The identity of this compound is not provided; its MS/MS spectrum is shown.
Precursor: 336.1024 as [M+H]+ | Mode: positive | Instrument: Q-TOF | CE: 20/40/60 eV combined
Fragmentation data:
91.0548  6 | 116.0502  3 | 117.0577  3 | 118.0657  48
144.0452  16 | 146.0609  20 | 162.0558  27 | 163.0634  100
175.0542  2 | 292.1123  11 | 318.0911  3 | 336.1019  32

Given [M+H]+, one obtains M = 336.1024 - 1.0073 = 335.0951 Da.
79 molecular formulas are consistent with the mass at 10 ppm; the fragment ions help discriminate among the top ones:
C10H12F3N7O3 -0.7 ppm, 100%
C23H13NO2 +1.5 ppm, 100%
C20H14FNO3 -1.9 ppm, 100%
C15H17N3O4S +3.4 ppm, 100%
Candidates C15H17N3O4S and C23H13NO2 explain the spectrum equally; C15H17N3O4S is correct (+3.4 ppm, RDBE 9).
Main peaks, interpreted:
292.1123 C14H18N3O2S+, loss of carbon dioxide (CO2)
163.0634 C9H9NO2+, loss of C6H9N2O2S
162.0558 C9H8NO2+, loss of C6H10N2O2S
146.0609 C9H8NO+, loss of C6H10N2O3S
144.0452 C9H6NO+, loss of C6H12N2O3S
118.0657 C8H8N+, loss of C7H10N2O4S
91.0548 C7H7+, loss of C8H11N3O4S; benzyl/tropylium
Fragment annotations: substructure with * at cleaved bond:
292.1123 *c1ccc2c(c1)CCN2S(=O)(=O)c1c[nH]c(C(C)C)n1
163.0634 *N1CCc2cc(C(=O)O)ccc21
162.0558 *N1CCc2cc(C(=O)O)ccc21
146.0609 *C(=O)c1ccc2c(c1)CCN2*
Note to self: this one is CC(C)c1nc(S(=O)(=O)N2CCc3cc(C(=O)O)ccc32)c[nH]1, C15H17N3O4S.
